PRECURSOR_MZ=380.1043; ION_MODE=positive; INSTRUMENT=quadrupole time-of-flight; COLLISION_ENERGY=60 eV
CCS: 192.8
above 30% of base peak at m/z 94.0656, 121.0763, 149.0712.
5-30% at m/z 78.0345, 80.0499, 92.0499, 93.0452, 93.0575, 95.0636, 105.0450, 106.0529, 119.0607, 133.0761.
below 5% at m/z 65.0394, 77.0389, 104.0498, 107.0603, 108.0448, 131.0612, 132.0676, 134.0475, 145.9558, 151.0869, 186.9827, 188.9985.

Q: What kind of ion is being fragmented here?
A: [M+H]+
Q: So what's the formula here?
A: C17H19Cl2N5O
Q: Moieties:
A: amide, aniline nitrogen, pyridine, piperazine, aryl chloride
Q: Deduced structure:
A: n1cc(Cl)cc(Cl)c1N1CCN(C(=O)c2cnccc2N(C)C)CC1
